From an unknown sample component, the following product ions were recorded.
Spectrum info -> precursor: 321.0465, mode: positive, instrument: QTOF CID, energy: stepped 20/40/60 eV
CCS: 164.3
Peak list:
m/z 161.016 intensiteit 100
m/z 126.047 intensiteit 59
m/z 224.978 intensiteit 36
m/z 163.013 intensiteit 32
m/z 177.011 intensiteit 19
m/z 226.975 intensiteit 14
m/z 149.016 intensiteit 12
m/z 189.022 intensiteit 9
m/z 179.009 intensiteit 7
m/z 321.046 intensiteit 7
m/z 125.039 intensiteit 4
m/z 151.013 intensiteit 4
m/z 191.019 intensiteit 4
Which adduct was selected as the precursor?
[M+H]+
Which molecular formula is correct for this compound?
C15H13ClN2O2S
Connectivity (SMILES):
Cc1cc(C)n(S(=O)(=O)c2ccc(Cl)c3ccccc23)n1
